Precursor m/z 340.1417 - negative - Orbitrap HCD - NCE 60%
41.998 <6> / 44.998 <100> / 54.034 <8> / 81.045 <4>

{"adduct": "[M+HCOO]-", "candidate_formulas": "C16H17N5O (+0.6 ppm), C13H26FNOS2 (-1.7 ppm), C8H21N7O3S (+2.8 ppm), C13H18FN5O2 (-3.2 ppm); 9 CHNOPSFCl formulas within 5 ppm", "formula": "C16H17N5O", "smiles": "Cn1nccc1C(=O)NCCc1cnn(-c2ccccc2)c1"}
